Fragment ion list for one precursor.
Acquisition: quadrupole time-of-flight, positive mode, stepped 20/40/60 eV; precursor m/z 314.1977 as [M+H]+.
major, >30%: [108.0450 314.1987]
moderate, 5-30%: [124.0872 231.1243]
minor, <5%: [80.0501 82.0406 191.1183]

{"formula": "C17H23N5O", "smiles": "Cn1ccc(C(=O)N2CCCCC2c2nnc3n2CCCC3)c1"}
